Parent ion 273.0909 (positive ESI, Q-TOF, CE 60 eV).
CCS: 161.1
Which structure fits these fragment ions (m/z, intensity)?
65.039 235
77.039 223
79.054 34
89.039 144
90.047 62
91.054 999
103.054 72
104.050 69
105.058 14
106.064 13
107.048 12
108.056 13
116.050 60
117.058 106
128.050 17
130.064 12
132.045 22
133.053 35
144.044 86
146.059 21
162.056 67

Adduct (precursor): [M+H]+
What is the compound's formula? C11H16N2O4S
What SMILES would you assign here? CNS(=O)(=O)c1cccc(CNC(=O)COC)c1
